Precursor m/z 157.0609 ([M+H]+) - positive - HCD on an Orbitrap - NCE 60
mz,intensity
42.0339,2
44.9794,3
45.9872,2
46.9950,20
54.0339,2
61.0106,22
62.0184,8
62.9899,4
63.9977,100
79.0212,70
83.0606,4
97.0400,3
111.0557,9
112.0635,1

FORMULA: C6H8N2O3
FRAGMENTS: 111.0557 C5H7N2O+, 97.0400 C4H5N2O+, 83.0606 C4H7N2+
NEUTRAL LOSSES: CH2O2 (formic acid (or H2O + CO)) to 111.0557
SMILES: Cn1cncc1C(O)C(=O)O
